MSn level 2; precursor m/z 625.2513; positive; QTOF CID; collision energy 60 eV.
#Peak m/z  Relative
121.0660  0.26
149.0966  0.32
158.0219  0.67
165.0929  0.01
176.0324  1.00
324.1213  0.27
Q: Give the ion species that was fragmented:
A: [2M+Na]+
Q: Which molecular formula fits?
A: C17H19NO4
Q: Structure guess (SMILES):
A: COc1ccc(C(C)COC(=O)c2ccc(C)[nH]c2=O)cc1
